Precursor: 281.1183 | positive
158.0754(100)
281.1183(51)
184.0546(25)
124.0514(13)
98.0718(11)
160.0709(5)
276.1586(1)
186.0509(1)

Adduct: [M+H]+
Candidate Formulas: C11H16N6OS (+1.4 ppm), C9H21N4O2PS (-4.5 ppm), C13H25ClS2 (+8.6 ppm); 26 CHNOPSFCl formulas within 10 ppm
Formula: C11H16N6OS
Smiles: CC(C)Cc1nnc(NC(=O)Nc2cnn(C)c2)s1
Instrument: Bruker timsTOF Pro 2
Collision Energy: 20 eV
Ccs: 168.3
